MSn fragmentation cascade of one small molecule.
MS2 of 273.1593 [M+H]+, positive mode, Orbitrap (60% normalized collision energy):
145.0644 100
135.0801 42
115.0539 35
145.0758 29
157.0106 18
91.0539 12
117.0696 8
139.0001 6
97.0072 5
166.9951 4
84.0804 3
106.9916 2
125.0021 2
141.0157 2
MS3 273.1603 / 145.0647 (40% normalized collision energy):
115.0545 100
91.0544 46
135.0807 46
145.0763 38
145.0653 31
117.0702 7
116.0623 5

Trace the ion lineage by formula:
C16H21N2O2+, minus C6H12N2O gives C10H9O+
{"formula": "C16H20N2O2", "smiles": "O=C(NC1CCCCNC1=O)c1ccc2c(c1)CCC2"}
